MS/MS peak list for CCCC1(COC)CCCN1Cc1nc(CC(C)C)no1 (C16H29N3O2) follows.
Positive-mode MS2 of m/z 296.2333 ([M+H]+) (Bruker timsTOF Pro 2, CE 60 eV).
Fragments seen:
moderate (5 to 30%): [80.0496	84.0809 [C5H10N+]	112.1120 [C7H14N+]]
intense (over 30%): [67.0543 [C5H7+]	79.0543 [C6H7+]	81.0702 [C6H9+]	82.0650 [C5H8N+]	85.0649 [C5H9O+]	91.0545 [C7H7+]	94.0654 [C6H8N+]	95.0730 [C6H9N+]	96.0813 [C6H10N+]	108.0811 [C7H10N+]	109.0889 [C7H11N+]	110.0974 [C7H12N+]	123.1038 [C8H13N+]	128.1078 [C7H14NO+]	138.1281 [C9H16N+]	140.1440 [C9H18N+]]
CCS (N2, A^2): 175.2
